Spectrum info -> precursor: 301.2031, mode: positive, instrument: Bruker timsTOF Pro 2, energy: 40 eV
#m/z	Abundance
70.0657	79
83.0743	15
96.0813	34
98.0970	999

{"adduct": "[M+H]+", "formula": "C17H24N4O", "fragments": "98.0970 C6H12N+; 96.0813 C6H10N+; 70.0657 C4H8N+", "rdbe": "8", "smiles": "C1CN(C)CCC1Oc1ccc(CNCc2ncc[nH]2)cc1"}
